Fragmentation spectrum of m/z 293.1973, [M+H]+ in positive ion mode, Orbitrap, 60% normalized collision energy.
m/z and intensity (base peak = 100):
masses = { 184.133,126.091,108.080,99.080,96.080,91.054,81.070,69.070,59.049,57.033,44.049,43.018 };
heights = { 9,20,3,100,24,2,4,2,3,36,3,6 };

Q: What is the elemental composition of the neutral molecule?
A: C15H24N4O2
Q: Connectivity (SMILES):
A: CC(Cn1cc(C2CC2)nn1)NC(=O)C1(C)CCCOC1
